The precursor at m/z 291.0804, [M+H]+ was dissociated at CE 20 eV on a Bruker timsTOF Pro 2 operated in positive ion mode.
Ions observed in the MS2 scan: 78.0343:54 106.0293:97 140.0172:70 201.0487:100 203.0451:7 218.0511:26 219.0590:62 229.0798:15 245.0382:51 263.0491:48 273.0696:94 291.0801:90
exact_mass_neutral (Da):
290.0725
Give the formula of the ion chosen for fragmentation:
C14H15N2O3S+
Which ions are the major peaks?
273.0696 C14H13N2O2S+; 201.0487 C11H9N2S+; 106.0293 C6H4NO+
What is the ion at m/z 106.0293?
C6H4NO+
Neutral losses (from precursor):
H2O (water) to 273.0696
What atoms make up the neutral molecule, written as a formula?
C14H14N2O3S
Sum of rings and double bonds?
9
Functional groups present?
ester; amide; pyridine; thiophene
Common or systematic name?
ethyl 3-methyl-5-(pyridine-2-amido)thiophene-2-carboxylate
Annotated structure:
s1c(NC(=O)c2ccccn2)cc(C)c1C(=O)OCC
